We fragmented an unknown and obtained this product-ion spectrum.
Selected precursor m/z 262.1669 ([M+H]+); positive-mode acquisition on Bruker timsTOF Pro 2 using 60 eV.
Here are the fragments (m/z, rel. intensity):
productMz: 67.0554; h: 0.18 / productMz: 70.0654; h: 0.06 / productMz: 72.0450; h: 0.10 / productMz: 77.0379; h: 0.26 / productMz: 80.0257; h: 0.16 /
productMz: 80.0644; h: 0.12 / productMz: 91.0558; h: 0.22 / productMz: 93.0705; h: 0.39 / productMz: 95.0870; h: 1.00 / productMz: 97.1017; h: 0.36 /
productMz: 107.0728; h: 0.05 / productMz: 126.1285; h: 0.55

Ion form [M+H]+; neutral M computed as 262.1669 - 1.0073 = 261.1596.
With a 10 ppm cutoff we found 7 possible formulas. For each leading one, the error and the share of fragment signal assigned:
C10H20FN5O2 -1.8 ppm, 60%
C13H19N5O +2.5 ppm, 61%
C11H24N3O2P -3.8 ppm, 60%
C12H24ClN3O -4.5 ppm, 41%
C12H23NO5 +7.7 ppm, 36%
Tied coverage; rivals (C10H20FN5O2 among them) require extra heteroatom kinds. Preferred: C13H19N5O, +2.5 ppm, RDBE 7.
Peak-by-peak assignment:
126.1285 C8H16N+, loss of C5H4N4O
97.1017 C7H13+, loss of C6H7N5O
95.0870 C7H11+, loss of C6H9N5O
93.0705 C7H9+, loss of C6H11N5O
91.0558 C7H7+, loss of C6H13N5O
80.0257 C3H2N3+, loss of C10H18N2O
72.0450 C3H6NO+, loss of C10H14N4
70.0654 C4H8N+, loss of C9H12N4O
67.0554 C5H7+, loss of C8H13N5O
Which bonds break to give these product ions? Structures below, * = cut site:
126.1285 *N(C)C1CCC(C)CC1
97.1017 *C1CCC(C)CC1
95.0870 *C1CCC(C)CC1
80.0257 *Cn1cnc(*)n1
The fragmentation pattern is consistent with CC1CCC(N(C)C(=O)Cn2cnc(C#N)n2)CC1, formula C13H19N5O.
